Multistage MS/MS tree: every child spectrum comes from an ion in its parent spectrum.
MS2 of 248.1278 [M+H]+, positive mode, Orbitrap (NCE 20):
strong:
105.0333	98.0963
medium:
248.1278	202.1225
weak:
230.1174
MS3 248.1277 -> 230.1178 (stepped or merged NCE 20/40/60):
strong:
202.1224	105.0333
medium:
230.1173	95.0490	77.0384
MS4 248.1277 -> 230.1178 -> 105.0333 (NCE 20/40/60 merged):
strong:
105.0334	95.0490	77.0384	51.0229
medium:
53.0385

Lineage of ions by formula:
C14H18NO3+ -(H2O)-> C14H16NO2+ -(C7H11NO)-> C7H5O+
{"formula": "C14H17NO3", "smiles": "C1(C)(C(=O)O)CCCCN1C(=O)c1ccccc1"}
